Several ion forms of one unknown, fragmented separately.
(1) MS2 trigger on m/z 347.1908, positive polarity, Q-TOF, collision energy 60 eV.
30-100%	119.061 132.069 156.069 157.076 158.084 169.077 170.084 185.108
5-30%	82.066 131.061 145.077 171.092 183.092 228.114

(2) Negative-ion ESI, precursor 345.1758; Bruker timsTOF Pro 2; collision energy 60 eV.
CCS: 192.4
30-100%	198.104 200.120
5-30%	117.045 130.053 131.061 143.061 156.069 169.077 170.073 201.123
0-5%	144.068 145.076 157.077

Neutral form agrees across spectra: 346.1835 from 347.1908 as [M+H]+; 346.1831 from 345.1758 as [M-H]-.
Q: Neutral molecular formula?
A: C18H26N4OS
Q: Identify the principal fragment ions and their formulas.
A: from the [M-H]- precursor, 200.120 C12H14N3-, 198.104 C12H12N3-, 169.077 C11H9N2-, 156.069 C10H8N2-, 143.061 C9H7N2-
Q: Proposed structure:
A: c1cccc2nc(C3CCN(C(=O)NC(CC)CSC)CC3)[nH]c12
